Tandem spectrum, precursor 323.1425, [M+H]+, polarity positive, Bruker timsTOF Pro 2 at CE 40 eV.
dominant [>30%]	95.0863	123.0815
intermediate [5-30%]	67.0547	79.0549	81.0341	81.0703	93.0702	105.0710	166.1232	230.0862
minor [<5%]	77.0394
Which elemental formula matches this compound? C16H22N2O3S. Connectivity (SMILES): C(=O)(NCCS(=O)(=O)Nc1ccccc1)C1C2CCCCC21.
